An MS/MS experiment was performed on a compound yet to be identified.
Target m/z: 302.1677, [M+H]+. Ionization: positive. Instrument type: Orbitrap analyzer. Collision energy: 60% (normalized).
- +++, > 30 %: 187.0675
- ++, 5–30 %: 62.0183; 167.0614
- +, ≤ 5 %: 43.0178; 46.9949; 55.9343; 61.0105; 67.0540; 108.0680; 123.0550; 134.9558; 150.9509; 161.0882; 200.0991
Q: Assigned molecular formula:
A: C14H21F2N3O2
Q: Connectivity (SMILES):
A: Cc1nn(CC(F)F)c(C)c1C(=O)N(C)C1CCCOC1
